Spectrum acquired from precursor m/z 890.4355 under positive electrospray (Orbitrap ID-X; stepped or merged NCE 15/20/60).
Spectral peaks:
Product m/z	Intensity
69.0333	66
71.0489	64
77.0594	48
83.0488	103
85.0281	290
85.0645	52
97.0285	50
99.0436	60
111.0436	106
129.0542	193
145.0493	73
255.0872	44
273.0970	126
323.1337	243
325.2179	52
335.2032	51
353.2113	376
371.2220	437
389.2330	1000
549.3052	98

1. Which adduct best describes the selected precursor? [M+NH4]+
2. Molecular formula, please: C42H64O19
3. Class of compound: Steroids and steroid derivatives / Steroid lactones
4. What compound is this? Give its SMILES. COC1C(O)C(OC2CCC3(C=O)C(CCC4C3CCC3(C)C(C5=CC(=O)OC5)CCC43O)C2)OC(C)C1OC1OC(COC2OC(CO)C(O)C(O)C2O)C(O)C(O)C1O
5. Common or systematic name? Thevetin A
